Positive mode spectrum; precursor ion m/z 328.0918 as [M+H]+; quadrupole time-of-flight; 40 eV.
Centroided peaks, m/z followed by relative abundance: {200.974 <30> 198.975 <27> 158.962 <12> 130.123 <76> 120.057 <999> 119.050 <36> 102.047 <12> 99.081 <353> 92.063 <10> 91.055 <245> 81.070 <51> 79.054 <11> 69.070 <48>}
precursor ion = C15H23BrNO2+
formula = C15H22BrNO2
groups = alcohol, tertiary amine, benzene ring, aryl bromide
smiles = CN(CC1CCOCC1)C(CO)c1cccc(Br)c1
name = 2-(3-bromophenyl)-2-{methyl[(oxan-4-yl)methyl]amino}ethan-1-ol
